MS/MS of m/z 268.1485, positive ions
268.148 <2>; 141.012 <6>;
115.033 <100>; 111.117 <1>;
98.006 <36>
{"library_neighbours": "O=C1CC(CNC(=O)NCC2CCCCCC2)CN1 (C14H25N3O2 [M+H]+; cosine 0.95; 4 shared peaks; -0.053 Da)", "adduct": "[M+H]+", "candidate_formulas": "C13H21N3OS (+2.6 ppm), C12H23ClFNO2 (+4.1 ppm), C14H22NO2P (+9.0 ppm); 13 CHNOPSFCl formulas within 10 ppm", "formula": "C13H21N3OS", "fragments": "141.012 C5H5N2OS+; 115.033 C4H7N2S+; 98.006 C4H4NS+", "groups": "urea, thiazole", "name": "3-[(1-ethylcyclopentyl)methyl]-1-[(1,3-thiazol-4-yl)methyl]urea", "smiles": "CCC1(CNC(=O)NCc2cscn2)CCCC1", "instrument": "Bruker timsTOF Pro 2", "collision_energy": "20 eV", "ccs": "166.8"}
